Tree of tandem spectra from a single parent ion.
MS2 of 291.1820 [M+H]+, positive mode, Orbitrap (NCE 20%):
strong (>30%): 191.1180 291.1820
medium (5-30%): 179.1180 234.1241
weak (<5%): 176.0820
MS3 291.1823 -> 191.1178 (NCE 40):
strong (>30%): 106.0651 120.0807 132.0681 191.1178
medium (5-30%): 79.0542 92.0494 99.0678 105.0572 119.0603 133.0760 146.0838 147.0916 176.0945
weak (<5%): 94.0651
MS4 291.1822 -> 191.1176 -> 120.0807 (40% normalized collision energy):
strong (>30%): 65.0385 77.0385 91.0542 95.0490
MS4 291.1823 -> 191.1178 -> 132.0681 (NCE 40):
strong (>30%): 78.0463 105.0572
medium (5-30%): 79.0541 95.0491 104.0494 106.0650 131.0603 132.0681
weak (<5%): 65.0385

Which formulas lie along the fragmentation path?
C15H23N4O2+ -(C4H8N2O)-> C11H15N2O+ -(C3H7O)-> C8H8N2+
What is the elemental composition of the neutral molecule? C15H22N4O2. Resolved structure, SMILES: CC1CN(c2ccc(CNC(=O)NC3CC3)cn2)CCO1.
